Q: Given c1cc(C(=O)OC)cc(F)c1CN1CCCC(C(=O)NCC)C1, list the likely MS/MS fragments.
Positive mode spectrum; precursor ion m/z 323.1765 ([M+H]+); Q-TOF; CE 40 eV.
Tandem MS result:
idx	MZ	Relative [%]
1	84.082	2
2	139.056	34
3	167.051	100
4	210.093	5
5	250.125	24
6	278.120	4
Ion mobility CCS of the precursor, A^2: 180.0
